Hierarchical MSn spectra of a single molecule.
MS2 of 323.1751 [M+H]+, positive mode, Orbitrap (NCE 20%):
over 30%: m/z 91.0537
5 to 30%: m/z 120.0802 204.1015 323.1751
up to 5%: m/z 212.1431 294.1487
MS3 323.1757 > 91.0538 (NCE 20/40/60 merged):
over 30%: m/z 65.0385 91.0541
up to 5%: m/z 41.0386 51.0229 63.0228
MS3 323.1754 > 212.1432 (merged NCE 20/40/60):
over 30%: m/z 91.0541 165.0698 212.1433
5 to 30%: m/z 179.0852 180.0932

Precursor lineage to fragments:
C20H23N2O2+ -(C13H16N2O2)-> C7H7+
Question: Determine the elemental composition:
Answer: C20H22N2O2
Question: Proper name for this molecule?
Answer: 1-benzyl-N-(2,6-dimethylphenyl)-5-oxopyrrolidine-3-carboxamide
Question: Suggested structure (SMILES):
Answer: Cc1cccc(C)c1NC(=O)C1CC(=O)N(Cc2ccccc2)C1
